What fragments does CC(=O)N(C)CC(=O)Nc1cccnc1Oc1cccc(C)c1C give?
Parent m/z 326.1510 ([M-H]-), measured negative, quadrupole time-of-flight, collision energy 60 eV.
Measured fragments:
strong (>30%): 108.033 [C5H4N2O-]
medium (5-30%): 121.065 [C8H9O-] 106.068 193.078 [C13H9N2-] 121.072 94.028 [C5H4NO-] 106.044
weak (<5%): 109.041 [C5H5N2O-] 103.030 [C6H3N2-] 119.023 [C6H3N2O-] 213.104 [C13H13N2O-]
